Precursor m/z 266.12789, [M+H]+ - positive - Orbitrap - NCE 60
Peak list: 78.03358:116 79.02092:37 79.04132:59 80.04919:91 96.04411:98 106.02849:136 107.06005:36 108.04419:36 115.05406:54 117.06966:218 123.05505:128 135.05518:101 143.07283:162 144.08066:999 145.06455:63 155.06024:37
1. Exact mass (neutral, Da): 265.1215
2. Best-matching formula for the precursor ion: C16H16N3O+
3. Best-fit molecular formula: C16H15N3O
4. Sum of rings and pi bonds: 11
5. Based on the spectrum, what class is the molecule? Organoheterocyclic compounds > Indoles and derivatives > Indoles
6. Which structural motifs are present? amide, benzene ring, pyridine, indole
7. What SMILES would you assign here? O=C(NCCc1c[nH]c2ccccc12)c1cccnc1
8. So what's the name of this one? Nicotredole
